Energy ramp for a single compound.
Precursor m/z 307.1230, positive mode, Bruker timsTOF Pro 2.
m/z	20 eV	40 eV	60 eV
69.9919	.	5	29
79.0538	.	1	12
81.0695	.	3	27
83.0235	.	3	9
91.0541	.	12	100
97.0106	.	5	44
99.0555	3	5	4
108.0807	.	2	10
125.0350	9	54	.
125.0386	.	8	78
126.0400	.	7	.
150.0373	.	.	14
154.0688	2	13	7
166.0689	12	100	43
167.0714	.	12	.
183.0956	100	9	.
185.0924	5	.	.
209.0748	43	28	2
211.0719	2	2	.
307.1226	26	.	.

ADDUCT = [M+H]+
FRAGMENTS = 209.0748 C10H13N2OS+; 183.0956 C9H15N2S+; 166.0689 C9H12NS+; 154.0688 C8H12NS+; 150.0373 C8H8NS+; 125.0350 C5H5N2O2+; 97.0106 C5H5S+
FORMULA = C14H18N4O2S
SMILES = Cc1cc(NC(=O)NCC2CCCc3sc(C)nc32)no1
